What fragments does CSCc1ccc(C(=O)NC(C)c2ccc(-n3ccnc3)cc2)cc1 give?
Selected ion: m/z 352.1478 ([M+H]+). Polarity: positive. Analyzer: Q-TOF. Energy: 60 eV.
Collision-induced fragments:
    91.0549 | 62 "C7H7+"
    118.0660 | 62 "C8H8N+"
    144.0722 | 173
    145.0769 | 181 "C9H9N2+"
    171.0926 | 673 "C11H11N2+"
    172.0878 | 1000 "C10H10N3+"
    186.1034 | 618 "C11H12N3+"
    305.1520 | 75 "C19H19N3O+"
Ion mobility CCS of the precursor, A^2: 204.5
